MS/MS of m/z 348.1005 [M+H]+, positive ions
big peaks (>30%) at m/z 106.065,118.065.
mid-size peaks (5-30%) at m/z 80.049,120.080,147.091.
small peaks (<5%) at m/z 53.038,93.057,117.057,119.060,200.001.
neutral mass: 347.0940
formula: C16H17N3O4S
rdbe: 10
smiles: Cc1cccc([N+](=O)[O-])c1S(=O)(=O)N1CCC(c2ccccn2)C1
instrument: Orbitrap ID-X
collision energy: NCE 60%
